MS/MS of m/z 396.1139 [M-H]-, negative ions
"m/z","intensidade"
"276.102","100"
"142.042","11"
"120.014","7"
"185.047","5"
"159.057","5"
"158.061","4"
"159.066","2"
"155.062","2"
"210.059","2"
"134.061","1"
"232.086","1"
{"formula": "C19H19N5O3S", "groups": "amide, sulfonamide, benzene ring, pyridine, pyrazole", "smiles": "Cc1ccc(S(=O)(=O)NC2CC2)cc1C(=O)Nc1ccn(-c2ccncc2)n1", "name": "5-(cyclopropylsulfamoyl)-2-methyl-N-[1-(pyridin-4-yl)-1H-pyrazol-3-yl]benzamide", "instrument": "Bruker timsTOF Pro 2", "collision_energy": "40 eV", "ccs": "199.0"}
